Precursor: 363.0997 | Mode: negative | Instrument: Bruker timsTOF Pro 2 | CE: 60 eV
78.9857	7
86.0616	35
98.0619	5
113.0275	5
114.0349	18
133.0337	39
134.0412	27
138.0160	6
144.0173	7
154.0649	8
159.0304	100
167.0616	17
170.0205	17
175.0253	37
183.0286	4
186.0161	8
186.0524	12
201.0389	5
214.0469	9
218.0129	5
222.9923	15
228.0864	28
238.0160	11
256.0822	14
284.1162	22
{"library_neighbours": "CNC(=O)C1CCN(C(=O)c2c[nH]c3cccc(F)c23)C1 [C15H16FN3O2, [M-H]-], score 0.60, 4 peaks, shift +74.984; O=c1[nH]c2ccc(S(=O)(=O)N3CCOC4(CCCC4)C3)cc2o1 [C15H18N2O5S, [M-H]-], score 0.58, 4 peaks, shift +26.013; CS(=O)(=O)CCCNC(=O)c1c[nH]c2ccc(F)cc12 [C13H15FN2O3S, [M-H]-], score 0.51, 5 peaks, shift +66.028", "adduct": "[M-H]-", "neutral_mass": "364.1068", "formula": "C15H19F3N2O3S", "precursor_ion": "C15H18F3N2O3S-", "fragments": "238.0160 C8H7F3NO2S-; 222.9923 C7H4F3NO2S-; 186.0524 C9H7F3N-; 170.0205 C8H3F3N-; 138.0160 C7H2F2N-; 98.0619 C5H8NO-; 86.0616 C4H8NO-; 78.9857 CH3O2S-", "groups": "amide; sulfone; aniline nitrogen; benzene ring; pyrrolidine; trifluoromethyl", "smiles": "CCC(=O)N1CCC(Nc2ccc(S(C)(=O)=O)cc2C(F)(F)F)C1"}
